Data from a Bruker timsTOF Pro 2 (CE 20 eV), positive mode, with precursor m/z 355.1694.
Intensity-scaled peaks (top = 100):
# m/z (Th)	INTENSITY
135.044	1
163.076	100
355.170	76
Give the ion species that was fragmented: [M+H]+. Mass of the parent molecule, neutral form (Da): 354.1613. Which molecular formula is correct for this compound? C17H26N2O4S. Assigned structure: CS(=O)(=O)NC1CCCCC1NCc1cccc2c1OCCCO2. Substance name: N-(2-{[(3,4-dihydro-2H-1,5-benzodioxepin-6-yl)methyl]amino}cyclohexyl)methanesulfonamide.
